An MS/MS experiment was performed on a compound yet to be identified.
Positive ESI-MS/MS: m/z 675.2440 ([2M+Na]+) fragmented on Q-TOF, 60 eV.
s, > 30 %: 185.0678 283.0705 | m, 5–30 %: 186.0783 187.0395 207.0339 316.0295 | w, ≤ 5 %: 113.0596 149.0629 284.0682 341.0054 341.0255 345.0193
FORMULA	C18H18N2O4
NAME	3-[(5-cyano-2-ethoxyphenyl)carbamoyl]bicyclo[2.2.1]hept-5-ene-2-carboxylic acid
SMILES	CCOc1ccc(C#N)cc1NC(=O)C1C2C=CC(C2)C1C(=O)O
